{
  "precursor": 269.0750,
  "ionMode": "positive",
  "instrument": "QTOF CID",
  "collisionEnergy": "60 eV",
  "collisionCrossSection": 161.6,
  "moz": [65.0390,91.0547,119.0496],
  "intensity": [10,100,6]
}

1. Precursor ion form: [M+H]+
2. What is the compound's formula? C15H12N2OS
3. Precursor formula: C15H13N2OS+
4. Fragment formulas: 119.0496 C8H7O+, 91.0547 C7H7+
5. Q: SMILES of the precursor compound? Cc1cccc(C(=O)Nc2nc3ccccc3s2)c1
